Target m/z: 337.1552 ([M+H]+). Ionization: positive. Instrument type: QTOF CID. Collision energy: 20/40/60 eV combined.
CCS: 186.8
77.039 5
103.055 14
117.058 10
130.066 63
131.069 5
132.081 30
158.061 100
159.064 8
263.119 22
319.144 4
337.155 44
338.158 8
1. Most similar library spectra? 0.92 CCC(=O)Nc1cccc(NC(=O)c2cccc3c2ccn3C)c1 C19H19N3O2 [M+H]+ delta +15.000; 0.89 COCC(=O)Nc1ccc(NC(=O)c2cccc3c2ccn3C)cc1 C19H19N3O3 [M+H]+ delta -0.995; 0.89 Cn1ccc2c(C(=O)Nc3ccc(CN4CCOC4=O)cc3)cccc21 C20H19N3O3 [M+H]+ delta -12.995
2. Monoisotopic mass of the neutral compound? 336.1474
3. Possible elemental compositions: C13H26ClN4O2P (-0.8 ppm), C14H26Cl2N4O (-1.3 ppm), C20H20N2O3 (+1.6 ppm), C15H26FO5P (-6.7 ppm), C17H24N2O3S (-8.4 ppm); 51 CHNOPSFCl formulas within 10 ppm
4. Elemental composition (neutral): C20H20N2O3
5. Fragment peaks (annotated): 263.119 C17H15N2O+, 158.061 C10H8NO+, 132.081 C9H10N+, 130.066 C9H8N+, 103.055 C8H7+
6. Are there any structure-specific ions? 77.039 = phenyl
7. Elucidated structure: CC(Cc1ccc(NC(=O)c2cccc3c2ccn3C)cc1)C(=O)O
